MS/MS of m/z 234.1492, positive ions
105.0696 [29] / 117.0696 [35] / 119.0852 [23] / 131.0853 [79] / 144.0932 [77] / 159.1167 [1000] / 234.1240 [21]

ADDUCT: [M+H]+
CANDIDATE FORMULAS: C7H19N7S (-1.5 ppm), C14H19NO2 (+1.5 ppm), C11H20FNO3 (-3.4 ppm)
FORMULA: C14H19NO2
SMILES: c1ccc(C)c(C)c1C1CCCN1CC(=O)O
INSTRUMENT: Orbitrap ID-X
COLLISION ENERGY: NCE 30
